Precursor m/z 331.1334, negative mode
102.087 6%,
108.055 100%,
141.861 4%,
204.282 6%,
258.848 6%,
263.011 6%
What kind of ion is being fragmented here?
[M-H]-
Neutral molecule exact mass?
332.1404
Chemical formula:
C17H21ClN4O
Determine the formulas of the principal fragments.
108.055 C5H6N3-
Detected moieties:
amide, benzene ring, aryl chloride
Inferred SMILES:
Cc1nnc(C(C)NC(=O)C2(c3cccc(Cl)c3)CC(C)C2)[nH]1
Instrument:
Bruker timsTOF Pro 2
Energy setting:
60 eV
CCS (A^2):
191.1
